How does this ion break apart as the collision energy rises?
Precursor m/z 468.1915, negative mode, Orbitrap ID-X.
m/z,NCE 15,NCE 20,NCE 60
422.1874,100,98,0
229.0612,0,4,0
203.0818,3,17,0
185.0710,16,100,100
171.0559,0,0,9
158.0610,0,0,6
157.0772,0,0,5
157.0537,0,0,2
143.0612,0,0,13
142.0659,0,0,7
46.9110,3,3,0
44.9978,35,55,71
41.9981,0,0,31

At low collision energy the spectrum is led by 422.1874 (C27H24N3O2-); at high energy, 185.0710 (C11H9N2O-) takes over.
Q: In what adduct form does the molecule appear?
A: [M+HCOO]-
Q: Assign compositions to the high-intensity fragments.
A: 422.1874 C27H24N3O2-, 185.0710 C11H9N2O-, 143.0612 C9H7N2-, 41.9981 CNO-
Q: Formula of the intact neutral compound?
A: C27H25N3O2
Q: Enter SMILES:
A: O=C(Cn1cnc(-c2ccccc2)cc1=O)NCCC(c1ccccc1)c1ccccc1
